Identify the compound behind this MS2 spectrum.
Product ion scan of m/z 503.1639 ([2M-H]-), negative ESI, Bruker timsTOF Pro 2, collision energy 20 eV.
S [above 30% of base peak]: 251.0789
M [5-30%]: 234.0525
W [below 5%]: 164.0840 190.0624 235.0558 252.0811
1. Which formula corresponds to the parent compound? C10H12N4O4
2. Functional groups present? carboxylic acid, amide, urea, pyridine
3. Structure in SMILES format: NC(=O)NCCNC(=O)c1cccc(C(=O)O)n1
